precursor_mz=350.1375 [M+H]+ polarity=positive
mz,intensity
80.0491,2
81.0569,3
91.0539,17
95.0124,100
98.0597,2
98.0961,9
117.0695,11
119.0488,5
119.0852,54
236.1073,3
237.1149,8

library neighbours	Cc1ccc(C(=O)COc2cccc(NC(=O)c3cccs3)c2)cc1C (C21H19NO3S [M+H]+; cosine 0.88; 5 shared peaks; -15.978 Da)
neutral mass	349.1314
candidate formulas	C16H19F4NO3 (+0.3 ppm), C15H20N5O3P (-0.4 ppm), C15H24ClNO6 (+2.9 ppm), C21H19NO4 (-3.4 ppm), C12H26F2NO4PS (+4.0 ppm); 38 CHNOPSFCl formulas within 5 ppm
formula	C21H19NO4
rdbe	13
smiles	Cc1ccc(C(=O)C(C)Oc2cccc(NC(=O)c3ccco3)c2)cc1
instrument	Orbitrap ID-X
collision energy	NCE 60%
